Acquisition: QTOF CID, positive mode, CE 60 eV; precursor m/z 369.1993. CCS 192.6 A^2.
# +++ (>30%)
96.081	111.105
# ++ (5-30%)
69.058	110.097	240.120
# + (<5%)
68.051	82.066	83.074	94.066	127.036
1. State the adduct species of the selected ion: [M+H]+
2. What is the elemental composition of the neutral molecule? C19H26F2N2O3
3. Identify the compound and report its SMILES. CC(C(=O)NCC1CCCO1)N1CCC(Oc2ccc(F)cc2F)CC1
4. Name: 2-[4-(2,4-difluorophenoxy)piperidin-1-yl]-N-[(oxolan-2-yl)methyl]propanamide
